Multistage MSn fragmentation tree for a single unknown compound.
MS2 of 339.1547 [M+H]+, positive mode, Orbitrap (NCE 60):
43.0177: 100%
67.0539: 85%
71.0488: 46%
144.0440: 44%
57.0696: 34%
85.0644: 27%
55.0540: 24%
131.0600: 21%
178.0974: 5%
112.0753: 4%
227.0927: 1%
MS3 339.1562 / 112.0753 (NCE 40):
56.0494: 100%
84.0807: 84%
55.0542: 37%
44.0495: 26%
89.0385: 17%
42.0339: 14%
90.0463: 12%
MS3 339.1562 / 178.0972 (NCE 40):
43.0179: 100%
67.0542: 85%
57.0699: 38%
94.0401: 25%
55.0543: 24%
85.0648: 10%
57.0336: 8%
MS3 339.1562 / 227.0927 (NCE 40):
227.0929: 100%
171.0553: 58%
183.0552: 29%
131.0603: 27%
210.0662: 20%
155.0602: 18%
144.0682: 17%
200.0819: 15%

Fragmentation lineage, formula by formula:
C17H19N6O2+, minus C8H7N3O gives C9H12N3O+
- Which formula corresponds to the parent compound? C17H18N6O2
- Annotation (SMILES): O=C(Nc1cnn(CC2CCCO2)c1)c1cn(-c2ccccc2)nn1
